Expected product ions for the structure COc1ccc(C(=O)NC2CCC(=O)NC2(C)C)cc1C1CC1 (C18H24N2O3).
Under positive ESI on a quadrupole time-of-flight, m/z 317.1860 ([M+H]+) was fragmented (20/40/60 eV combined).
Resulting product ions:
Major: 175.0761 [C11H11O2+] | Moderate: 132.0570 [C9H8O+] 115.0546 [C9H7+] 104.0621 [C8H8+] 91.0544 [C7H7+] | Minor: 317.1869 [C18H25N2O3+] 147.0806 [C10H11O+] 131.0496 [C9H7O+] 117.0698 [C9H9+] 103.0545 [C8H7+]
Ion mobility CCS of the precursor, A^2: 184.5
